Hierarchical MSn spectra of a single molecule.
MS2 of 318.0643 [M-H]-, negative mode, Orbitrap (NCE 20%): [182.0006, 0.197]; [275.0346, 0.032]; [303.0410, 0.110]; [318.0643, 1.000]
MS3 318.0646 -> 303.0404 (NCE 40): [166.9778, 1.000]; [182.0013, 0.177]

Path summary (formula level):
C15H13ClN3O3- -(CH3)-> C14H10ClN3O3-
- Which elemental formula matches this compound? C15H14ClN3O3
- Top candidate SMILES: Clc1cc(OC)c(OC)cc1C=NNC(=O)c1ccncc1
